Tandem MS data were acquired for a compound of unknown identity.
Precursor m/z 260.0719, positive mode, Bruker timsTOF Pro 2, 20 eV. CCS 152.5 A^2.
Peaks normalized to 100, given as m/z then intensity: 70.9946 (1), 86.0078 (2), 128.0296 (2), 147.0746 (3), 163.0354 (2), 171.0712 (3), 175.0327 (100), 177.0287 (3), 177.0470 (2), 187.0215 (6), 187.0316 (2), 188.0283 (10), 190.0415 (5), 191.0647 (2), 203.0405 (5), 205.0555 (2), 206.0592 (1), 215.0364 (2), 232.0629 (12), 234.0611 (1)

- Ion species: [M+H]+
- What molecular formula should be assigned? C10H9N7S
- Tentative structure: c1ccc(-c2nc(CNc3nnn[nH]3)cs2)nc1
